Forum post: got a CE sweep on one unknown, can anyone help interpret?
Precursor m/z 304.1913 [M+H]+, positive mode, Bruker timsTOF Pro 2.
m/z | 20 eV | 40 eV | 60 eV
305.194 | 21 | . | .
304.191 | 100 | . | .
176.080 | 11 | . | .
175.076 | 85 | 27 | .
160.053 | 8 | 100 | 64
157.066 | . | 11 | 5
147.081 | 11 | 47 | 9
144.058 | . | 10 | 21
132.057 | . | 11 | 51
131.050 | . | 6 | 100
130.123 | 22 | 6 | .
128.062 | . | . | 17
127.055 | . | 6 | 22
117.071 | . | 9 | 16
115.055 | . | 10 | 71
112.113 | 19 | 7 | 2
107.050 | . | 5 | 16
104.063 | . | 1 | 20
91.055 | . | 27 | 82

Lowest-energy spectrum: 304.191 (C18H26NO3+) on top. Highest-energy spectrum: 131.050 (C9H7O+) on top.
1. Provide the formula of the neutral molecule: C18H25NO3
2. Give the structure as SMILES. COc1ccccc1C1CC1C(=O)N1CC(C)OC(C)(C)C1
